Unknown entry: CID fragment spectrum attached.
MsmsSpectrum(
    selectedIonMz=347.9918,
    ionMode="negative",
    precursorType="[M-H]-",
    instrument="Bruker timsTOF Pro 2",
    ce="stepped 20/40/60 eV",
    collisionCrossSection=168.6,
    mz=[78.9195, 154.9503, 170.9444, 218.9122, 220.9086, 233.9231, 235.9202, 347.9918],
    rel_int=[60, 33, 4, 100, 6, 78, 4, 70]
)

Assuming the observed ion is [M-H]-, M is 347.9918 + 1.0073 = 348.9991 Da.
Allowing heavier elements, C12H16BrNO4S fits at +2.1 ppm (RDBE 5).
Fragment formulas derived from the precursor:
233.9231 C6H5BrNO2S-, loss of C6H10O2
218.9122 C6H4BrO2S-, loss of C6H11NO2
154.9503 C6H4Br-, loss of C6H11NO4S
78.9195 Br-, loss of C12H15NO4S; bromide
Bond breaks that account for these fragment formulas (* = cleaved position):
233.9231 *NS(=O)(=O)c1ccc(Br)cc1
218.9122 *S(=O)(=O)c1ccc(Br)cc1
154.9503 *c1ccc(Br)cc1
These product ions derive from CCC(C)C(NS(=O)(=O)c1ccc(Br)cc1)C(=O)O, molecular formula C12H16BrNO4S.
